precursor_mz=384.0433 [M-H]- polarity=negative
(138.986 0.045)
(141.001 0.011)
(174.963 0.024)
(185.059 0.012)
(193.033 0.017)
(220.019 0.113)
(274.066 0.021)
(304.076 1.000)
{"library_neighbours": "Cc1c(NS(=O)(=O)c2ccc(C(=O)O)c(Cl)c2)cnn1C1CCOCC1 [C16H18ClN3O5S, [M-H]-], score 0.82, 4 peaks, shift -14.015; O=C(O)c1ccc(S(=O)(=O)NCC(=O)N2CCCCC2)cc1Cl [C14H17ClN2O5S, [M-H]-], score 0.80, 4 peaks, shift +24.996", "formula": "C15H16ClN3O5S", "smiles": "C1COCCC1n1ccc(NS(=O)(=O)c2ccc(C(=O)O)c(Cl)c2)n1", "instrument": "Bruker timsTOF Pro 2", "collision_energy": "40 eV", "ccs": "176.9"}
